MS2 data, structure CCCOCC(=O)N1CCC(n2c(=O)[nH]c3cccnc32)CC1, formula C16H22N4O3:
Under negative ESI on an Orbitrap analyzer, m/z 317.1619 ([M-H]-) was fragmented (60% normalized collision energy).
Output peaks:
intense (> 30 %): 134.035 [C6H4N3O-]
moderate (5–30 %): 107.025	133.028 [C6H3N3O-]
faint (≤ 5 %): 132.056 [C7H6N3-]	146.072 [C8H8N3-]	217.109 [C11H13N4O-]
